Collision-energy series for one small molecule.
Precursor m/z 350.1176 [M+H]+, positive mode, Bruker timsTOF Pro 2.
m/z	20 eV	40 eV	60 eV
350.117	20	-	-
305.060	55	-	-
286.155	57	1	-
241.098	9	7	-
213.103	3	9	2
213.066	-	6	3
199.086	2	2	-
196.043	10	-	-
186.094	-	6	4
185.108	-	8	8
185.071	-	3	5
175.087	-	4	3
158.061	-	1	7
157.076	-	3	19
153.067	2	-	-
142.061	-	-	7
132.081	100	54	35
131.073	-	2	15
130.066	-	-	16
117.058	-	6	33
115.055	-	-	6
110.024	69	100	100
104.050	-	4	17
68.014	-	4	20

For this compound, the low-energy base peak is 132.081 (C9H10N+) and the high-energy base peak is 110.024 (C5H4NO2+).
{"fragments": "305.060 C14H13N2O4S+, 157.076 C10H9N2+, 132.081 C9H10N+, 131.073 C9H9N+, 130.066 C9H8N+, 110.024 C5H4NO2+, 68.014 C3H2NO+", "formula": "C16H19N3O4S", "smiles": "Cc1ocnc1C(=O)N1CCCc2ccc(S(=O)(=O)N(C)C)cc21"}
